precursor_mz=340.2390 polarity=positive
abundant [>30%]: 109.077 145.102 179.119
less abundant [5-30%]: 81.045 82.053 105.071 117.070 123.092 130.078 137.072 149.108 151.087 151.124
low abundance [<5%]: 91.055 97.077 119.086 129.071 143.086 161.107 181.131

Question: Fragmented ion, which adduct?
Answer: [M+H]+
Question: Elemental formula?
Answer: C21H29N3O
Question: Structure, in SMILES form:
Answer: CCn1ccnc1C1OCCCC1NC1CC(c2cccc(C)c2)C1
Question: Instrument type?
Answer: Bruker timsTOF Pro 2
Question: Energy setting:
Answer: 40 eV
Question: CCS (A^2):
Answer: 191.2
